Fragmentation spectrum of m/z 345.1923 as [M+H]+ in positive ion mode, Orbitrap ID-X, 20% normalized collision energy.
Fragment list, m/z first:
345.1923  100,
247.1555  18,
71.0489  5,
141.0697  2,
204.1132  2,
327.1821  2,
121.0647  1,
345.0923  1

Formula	C18H24N4O3
Smiles	Cc1cc(C(=O)N2CCN(C(=O)C3CCCO3)CC2)nc(C2CC2)n1
